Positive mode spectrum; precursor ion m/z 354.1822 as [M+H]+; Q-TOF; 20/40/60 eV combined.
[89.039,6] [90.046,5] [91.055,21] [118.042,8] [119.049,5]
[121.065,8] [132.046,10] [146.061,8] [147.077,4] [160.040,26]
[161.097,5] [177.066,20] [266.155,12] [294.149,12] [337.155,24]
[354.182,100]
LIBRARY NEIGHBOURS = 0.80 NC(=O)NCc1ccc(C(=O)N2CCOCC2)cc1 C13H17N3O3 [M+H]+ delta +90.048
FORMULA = C20H23N3O3
FRAGMENTS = 337.155 C20H21N2O3+, 294.149 C19H20NO2+, 177.066 C9H9N2O2+, 160.040 C9H6NO2+, 91.055 C7H7+
SMILES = COc1ccc(C2CCN(C(=O)c3ccc(CNC(N)=O)cc3)C2)cc1
